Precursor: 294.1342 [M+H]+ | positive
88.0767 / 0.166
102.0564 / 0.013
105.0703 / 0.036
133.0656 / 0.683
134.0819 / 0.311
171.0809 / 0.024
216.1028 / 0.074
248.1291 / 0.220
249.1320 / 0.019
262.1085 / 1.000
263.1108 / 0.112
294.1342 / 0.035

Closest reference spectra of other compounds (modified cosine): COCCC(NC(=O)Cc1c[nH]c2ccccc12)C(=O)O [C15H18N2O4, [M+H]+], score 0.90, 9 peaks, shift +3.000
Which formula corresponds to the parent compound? C15H19NO5
Fragment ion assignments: 262.1085 C14H16NO4+, 248.1291 C14H18NO3+, 216.1028 C13H14NO2+, 134.0819 C5H12NO3+, 133.0656 C9H9O+, 105.0703 C8H9+, 88.0767 C4H10NO+
Putative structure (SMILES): COCCC(NC(=O)C1CCOc2ccccc21)C(=O)O
Proposed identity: 2-[(3,4-dihydro-2H-1-benzopyran-4-yl)formamido]-4-methoxybutanoic acid
MS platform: Bruker timsTOF Pro 2
Collision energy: 20 eV
Collision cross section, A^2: 164.0
